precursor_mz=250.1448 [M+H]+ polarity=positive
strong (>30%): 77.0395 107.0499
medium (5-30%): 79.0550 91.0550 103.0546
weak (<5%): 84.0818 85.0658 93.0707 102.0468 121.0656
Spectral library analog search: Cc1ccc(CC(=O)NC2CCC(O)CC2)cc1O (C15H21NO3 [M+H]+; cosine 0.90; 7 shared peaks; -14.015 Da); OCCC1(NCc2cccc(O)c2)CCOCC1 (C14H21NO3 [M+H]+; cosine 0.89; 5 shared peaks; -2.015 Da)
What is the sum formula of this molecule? C14H19NO3
Formula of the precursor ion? C14H20NO3+
Key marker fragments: 91.0550 = benzyl/tropylium, 77.0395 = phenyl
Which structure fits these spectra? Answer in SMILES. CC1(NC(=O)CCc2ccccc2O)CCOC1
Instrument: Bruker timsTOF Pro 2
Which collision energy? 60 eV
CCS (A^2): 153.0
